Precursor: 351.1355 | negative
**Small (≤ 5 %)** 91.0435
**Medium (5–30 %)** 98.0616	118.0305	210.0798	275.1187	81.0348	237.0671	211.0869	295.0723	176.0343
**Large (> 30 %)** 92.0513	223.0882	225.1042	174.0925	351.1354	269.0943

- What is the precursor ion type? [M-H]-
- Formula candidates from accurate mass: C20H20N2O4 (+1.3 ppm), C18H22F2N2OS (+1.9 ppm), C14H22F2N2O6 (-5.2 ppm), C15H26F2N2OS2 (-7.6 ppm), C9H21F4N6O2P (+8.0 ppm); 74 CHNOPSFCl formulas within 10 ppm
- Suggest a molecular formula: C20H20N2O4
- What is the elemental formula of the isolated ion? C20H19N2O4-
- Top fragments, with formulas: 225.1042 C14H13N2O-, 223.0882 C14H11N2O-, 92.0513 C6H6N-
- Top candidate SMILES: COC(=O)c1cccc(NC(=O)c2cccc(NC(=O)C3CC3C)c2)c1
- Compound: methyl 3-[3-(2-methylcyclopropaneamido)benzamido]benzoate
- Instrument: Bruker timsTOF Pro 2
- Which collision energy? 40 eV
- Collision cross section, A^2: 193.9
